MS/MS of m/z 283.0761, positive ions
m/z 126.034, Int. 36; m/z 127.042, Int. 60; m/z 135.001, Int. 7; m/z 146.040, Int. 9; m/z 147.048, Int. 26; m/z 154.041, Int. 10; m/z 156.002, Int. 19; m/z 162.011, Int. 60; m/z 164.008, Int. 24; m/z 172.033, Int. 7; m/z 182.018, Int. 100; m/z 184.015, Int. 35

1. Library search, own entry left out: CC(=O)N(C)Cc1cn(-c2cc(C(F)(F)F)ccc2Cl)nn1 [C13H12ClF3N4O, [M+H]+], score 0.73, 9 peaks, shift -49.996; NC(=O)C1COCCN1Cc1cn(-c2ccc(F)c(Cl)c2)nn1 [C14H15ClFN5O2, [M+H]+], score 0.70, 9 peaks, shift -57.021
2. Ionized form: [M+H]+
3. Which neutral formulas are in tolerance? C7H9F3N6O3 (0.0 ppm), C12H12ClFN4O (+1.6 ppm), C9H13ClF2N4O2 (-2.4 ppm), C6H13F3N2O7 (+4.7 ppm); 44 CHNOPSFCl formulas within 10 ppm
4. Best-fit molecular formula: C12H12ClFN4O
5. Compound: N-{[1-(4-chloro-2-fluorophenyl)-1H-1,2,3-triazol-4-yl]methyl}-N-methylacetamide
6. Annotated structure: CC(=O)N(C)Cc1cn(-c2ccc(Cl)cc2F)nn1
7. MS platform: Bruker timsTOF Pro 2
8. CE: 40 eV
9. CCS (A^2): 159.8
